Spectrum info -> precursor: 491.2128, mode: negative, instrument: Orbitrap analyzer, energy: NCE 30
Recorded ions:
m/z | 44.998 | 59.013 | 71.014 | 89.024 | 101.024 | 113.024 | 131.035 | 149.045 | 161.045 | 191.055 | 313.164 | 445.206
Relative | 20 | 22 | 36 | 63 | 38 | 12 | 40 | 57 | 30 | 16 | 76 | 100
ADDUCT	[M+HCOO]-
FRAGMENTS	445.206 C21H33O10-; 313.164 C16H25O6-; 89.024 C3H5O3-
NEUTRAL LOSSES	CH2O2 (formic acid from the adduct) to 445.206
DIAGNOSTIC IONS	113.024 = hexuronic-acid or hexose ring fragment, 59.013 = acetate or sugar cross-ring ion
FORMULA	C21H34O10
RDBE	5
GROUPS	alcohol; glycoside
SMILES	CC1(C)C2CC=C(COC3OC(COC4OCC(O)C(O)C4O)C(O)C(O)C3O)C1C2
NAME	[(1S,5R)-6,6-Dimethylbicyclo[3.1.1]hept-2-en-2-yl]methyl 6-O-alpha-L-arabinopyranosyl-beta-D-glucopyranoside
MAIN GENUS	Rhodiola
